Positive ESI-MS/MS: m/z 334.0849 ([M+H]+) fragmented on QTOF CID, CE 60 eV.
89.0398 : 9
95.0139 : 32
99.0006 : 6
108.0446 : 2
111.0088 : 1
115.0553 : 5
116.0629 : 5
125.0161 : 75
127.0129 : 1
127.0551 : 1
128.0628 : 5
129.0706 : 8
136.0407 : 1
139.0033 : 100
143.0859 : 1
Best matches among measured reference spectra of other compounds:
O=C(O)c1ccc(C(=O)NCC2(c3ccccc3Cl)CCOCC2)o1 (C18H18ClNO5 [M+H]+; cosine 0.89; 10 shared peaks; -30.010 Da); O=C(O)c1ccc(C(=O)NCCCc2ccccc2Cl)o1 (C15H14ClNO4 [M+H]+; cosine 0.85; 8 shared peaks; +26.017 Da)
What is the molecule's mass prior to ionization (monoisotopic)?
333.0768
Top-ranked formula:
C17H16ClNO4
Fragmentation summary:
139.0033 C6H3O4+; 129.0706 C10H9+; 125.0161 C7H6Cl+; 95.0139 C5H3O2+; 89.0398 C7H5+
Enter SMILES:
O=C(O)c1ccc(C(=O)N2CCCC2Cc2ccccc2Cl)o1
